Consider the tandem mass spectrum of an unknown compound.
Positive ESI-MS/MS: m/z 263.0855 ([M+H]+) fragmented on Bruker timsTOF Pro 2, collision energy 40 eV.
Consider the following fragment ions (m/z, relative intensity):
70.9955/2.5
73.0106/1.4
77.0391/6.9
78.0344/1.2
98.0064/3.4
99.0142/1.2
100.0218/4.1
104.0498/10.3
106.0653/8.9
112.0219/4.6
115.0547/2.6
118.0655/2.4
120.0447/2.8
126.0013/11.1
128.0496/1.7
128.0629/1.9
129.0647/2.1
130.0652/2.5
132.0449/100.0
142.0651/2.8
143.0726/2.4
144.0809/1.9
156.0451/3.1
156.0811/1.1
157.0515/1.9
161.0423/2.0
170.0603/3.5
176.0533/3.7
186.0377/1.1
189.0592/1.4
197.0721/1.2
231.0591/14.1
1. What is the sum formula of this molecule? C13H14N2O2S
2. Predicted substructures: amide; methoxy; benzene ring; thiazole
3. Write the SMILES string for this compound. COCc1ccccc1NC(=O)c1scnc1C
